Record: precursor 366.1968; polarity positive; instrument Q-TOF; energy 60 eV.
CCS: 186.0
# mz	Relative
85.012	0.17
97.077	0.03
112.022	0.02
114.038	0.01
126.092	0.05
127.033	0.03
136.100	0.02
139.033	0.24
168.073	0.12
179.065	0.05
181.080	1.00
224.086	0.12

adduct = [M+H]+
neutral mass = 365.1885
candidate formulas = C17H27N5O2S (+2.7 ppm), C9H23F4N9O2 (-4.3 ppm), C20H29FNO2P (-6.8 ppm); 42 CHNOPSFCl formulas within 10 ppm
formula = C17H27N5O2S
fragments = 224.086 C10H14N3OS+; 181.080 C9H13N2S+; 179.065 C9H11N2S+; 168.073 C8H12N2S+; 139.033 C6H7N2S+
smiles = NC(=O)CC1CCCN(C(=O)NCCc2csc(N3CCCC3)n2)C1
